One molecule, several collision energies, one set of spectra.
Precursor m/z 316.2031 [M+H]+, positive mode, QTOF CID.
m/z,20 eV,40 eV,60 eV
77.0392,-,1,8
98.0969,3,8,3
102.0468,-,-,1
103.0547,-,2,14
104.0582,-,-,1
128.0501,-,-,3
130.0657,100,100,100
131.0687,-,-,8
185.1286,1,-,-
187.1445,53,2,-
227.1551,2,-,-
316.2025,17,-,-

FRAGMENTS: 187.1445 C9H19N2O2+, 130.0657 C9H8N+
FORMULA: C18H25N3O2
NAME: {1-[(1H-indol-4-yl)methyl]piperidin-2-yl}methyl N-ethylcarbamate
SMILES: CCNC(=O)OCC1CCCCN1Cc1cccc2[nH]ccc12
